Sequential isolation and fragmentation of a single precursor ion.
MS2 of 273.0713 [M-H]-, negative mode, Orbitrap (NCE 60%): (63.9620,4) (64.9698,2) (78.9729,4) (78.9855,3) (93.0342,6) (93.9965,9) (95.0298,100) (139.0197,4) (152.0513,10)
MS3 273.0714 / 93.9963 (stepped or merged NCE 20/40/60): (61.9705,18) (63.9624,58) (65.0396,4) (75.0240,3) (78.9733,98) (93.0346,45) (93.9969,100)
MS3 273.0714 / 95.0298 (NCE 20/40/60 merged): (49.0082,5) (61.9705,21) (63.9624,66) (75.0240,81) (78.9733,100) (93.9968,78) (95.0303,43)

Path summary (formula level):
C11H14FN2O3S-, minus C10H10FNO gives CH4NO2S-
C11H14FN2O3S-, minus C5H10N2O3S gives C6H4F-
1. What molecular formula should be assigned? C11H15FN2O3S
2. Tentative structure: c1cc(F)ccc1C(=O)N(C)CCNS(C)(=O)=O
